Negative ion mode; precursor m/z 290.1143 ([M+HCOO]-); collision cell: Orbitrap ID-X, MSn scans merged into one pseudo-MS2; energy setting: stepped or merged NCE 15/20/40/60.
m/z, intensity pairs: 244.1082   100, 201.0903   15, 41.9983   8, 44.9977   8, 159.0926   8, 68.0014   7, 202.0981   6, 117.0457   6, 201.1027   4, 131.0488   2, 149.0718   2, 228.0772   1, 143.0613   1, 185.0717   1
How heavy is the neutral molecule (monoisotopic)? 245.1164
Formula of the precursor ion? C14H16N3O4-
MS2 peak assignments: 244.1082 C13H14N3O2-, 202.0981 C11H12N3O-, 201.1027 C12H13N2O-, 201.0903 C11H11N3O-, 159.0926 C10H11N2-, 117.0457 C7H5N2-, 68.0014 C2N2O-, 41.9983 CNO-
Peak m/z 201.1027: C12H13N2O-
Precursor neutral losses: CH2O2 (formic acid from the adduct) to 244.1082
Is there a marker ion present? 41.9983 = cyanate
Which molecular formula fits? C13H15N3O2
Unsaturation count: 8
Which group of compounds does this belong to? Anilides
Which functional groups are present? amide, lactam, benzene ring
Identify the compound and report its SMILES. CC(=O)Nc1ccc(C2=NNC(=O)CC2C)cc1
